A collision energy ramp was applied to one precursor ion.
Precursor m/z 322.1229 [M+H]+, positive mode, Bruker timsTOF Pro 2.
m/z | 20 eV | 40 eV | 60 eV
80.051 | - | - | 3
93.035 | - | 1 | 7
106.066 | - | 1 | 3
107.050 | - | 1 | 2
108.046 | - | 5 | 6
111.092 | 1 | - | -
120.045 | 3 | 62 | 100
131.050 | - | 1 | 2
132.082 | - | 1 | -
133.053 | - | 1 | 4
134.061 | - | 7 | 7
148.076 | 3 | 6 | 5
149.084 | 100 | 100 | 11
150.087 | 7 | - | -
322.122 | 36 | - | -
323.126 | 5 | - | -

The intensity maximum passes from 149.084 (C9H11NO+) at low energy to 120.045 (C7H6NO+) at high energy.
{"fragments": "149.084 C9H11NO+; 120.045 C7H6NO+", "formula": "C15H19N3O3S", "name": "2-methyl-4-{[2-(propan-2-yl)-1H-imidazol-4-yl]sulfonyl}-3,4-dihydro-2H-1,4-benzoxazine", "smiles": "CC1CN(S(=O)(=O)c2c[nH]c(C(C)C)n2)c2ccccc2O1"}
